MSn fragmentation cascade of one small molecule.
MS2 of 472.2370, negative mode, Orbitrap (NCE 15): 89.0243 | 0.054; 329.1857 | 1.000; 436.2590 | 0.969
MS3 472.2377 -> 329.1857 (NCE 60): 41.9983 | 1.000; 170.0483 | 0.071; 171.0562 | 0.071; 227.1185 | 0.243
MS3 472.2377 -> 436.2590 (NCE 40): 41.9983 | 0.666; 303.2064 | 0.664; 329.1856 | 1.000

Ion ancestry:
C26H35ClN3O3- -(C7H10ClN)-> C19H25N2O3-
C26H35ClN3O3- -(ClH)-> C26H34N3O3-
Which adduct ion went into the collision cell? [M+Cl]-. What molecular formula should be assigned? C26H35N3O3. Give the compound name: IDO-IN-4. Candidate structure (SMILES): c1(C2CC2C(=O)O)ccc(N(CC(C)C)CC(C)C)c(NC(=O)Nc2ccc(C)cc2)c1.
